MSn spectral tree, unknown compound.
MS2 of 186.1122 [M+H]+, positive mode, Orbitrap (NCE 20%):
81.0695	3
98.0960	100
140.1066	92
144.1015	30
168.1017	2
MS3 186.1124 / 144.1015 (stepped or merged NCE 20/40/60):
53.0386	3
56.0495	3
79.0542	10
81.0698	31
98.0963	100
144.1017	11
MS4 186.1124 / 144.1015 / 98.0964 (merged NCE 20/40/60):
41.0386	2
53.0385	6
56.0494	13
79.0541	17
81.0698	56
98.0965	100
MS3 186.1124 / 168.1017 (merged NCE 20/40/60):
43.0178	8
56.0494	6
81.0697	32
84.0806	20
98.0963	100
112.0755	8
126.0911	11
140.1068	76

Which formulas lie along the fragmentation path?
C9H16NO3+, minus C2H2O gives C7H14NO2+, minus CH2O2 gives C6H12N+
C9H16NO3+, minus H2O gives C9H14NO2+
{"formula": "C9H15NO3", "smiles": "CC(=O)NC(C(=O)O)C1CCCC1"}
